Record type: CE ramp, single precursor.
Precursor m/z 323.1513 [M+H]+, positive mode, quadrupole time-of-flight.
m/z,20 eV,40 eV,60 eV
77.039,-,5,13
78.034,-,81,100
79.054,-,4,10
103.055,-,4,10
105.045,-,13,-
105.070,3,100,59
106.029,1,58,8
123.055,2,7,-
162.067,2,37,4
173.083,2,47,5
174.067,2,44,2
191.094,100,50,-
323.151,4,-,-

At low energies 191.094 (C9H11N4O+) dominates the spectrum; 78.034 (C5H4N+) does so at high energies.
- Fragment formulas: 191.094 C9H11N4O+, 174.067 C9H8N3O+, 173.083 C9H9N4+, 162.067 C8H8N3O+, 105.070 C8H9+, 78.034 C5H4N+, 77.039 C6H5+
- Neutral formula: C18H18N4O2
- Connectivity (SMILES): Cc1cccc(CC(=O)NCCc2noc(-c3ccccn3)n2)c1
